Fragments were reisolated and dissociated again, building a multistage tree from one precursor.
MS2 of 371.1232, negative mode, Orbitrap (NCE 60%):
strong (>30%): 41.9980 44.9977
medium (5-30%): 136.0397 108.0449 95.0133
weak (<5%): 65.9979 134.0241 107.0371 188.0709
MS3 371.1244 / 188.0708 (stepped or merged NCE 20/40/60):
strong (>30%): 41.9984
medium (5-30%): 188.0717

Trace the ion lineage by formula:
C19H19N2O6-, minus C8H9NO4 gives C11H10NO2-
The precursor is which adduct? [M+HCOO]-
Assigned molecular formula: C18H18N2O4
Assigned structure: N(C(=O)NCC1(O)CCc2ccccc21)c1ccc2c(c1)OCO2
